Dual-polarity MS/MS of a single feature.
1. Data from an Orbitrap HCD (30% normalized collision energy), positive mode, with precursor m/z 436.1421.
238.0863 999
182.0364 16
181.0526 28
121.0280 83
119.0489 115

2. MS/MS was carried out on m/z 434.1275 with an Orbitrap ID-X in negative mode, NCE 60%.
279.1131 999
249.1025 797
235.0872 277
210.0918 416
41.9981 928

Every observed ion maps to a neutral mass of 435.1348 from 436.1421 as [M+H]+, 435.1348 from 434.1275 as [M-H]-.
Question: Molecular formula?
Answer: C24H22ClN3O3
Question: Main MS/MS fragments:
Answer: from the [M-H]- precursor, 279.1131 C17H15N2O2-, 249.1025 C16H13N2O-, 235.0872 C15H11N2O-, 210.0918 C14H12NO-, 41.9981 CNO-
Question: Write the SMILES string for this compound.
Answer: Cc1ccc(C(=O)Nc2ccc(C(=O)NCCNC(=O)c3ccccc3Cl)cc2)cc1
